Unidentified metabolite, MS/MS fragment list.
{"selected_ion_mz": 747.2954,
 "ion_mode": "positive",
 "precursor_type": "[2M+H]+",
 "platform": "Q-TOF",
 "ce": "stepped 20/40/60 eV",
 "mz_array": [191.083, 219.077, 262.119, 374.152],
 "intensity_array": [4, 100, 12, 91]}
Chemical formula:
C19H20FN3O4
Propose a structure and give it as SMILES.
C(=O)(NCCOc1ccccc1F)c1cc(NC(C)=O)cc(NC(C)=O)c1
